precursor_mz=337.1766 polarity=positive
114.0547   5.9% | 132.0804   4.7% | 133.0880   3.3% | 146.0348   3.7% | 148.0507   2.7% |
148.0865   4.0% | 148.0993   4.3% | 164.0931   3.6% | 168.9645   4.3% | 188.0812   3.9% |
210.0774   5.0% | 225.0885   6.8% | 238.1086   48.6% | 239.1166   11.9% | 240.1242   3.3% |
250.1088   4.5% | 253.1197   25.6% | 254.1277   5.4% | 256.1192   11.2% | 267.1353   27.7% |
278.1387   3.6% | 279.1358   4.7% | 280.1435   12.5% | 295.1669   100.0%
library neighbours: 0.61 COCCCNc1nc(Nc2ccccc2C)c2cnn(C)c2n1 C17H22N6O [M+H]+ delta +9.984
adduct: [M+H]+
candidate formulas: C18H20N6O (-1.6 ppm), C16H29ClO5 (-3.1 ppm), C12H25ClF4N4 (-3.2 ppm), C15H29FN2OS2 (-3.6 ppm), C20H29ClS (+4.4 ppm); 20 CHNOPSFCl formulas within 5 ppm
formula: C18H20N6O
fragments: 295.1669 C16H19N6+; 267.1353 C14H15N6+; 253.1197 C13H13N6+; 238.1086 C13H12N5+; 210.0774 C11H8N5+
smiles: CCn1cnc2c(Nc3ccc(N(C(C)=O)C4CC4)cc3)ncnc21
instrument: Orbitrap ID-X
collision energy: NCE 45
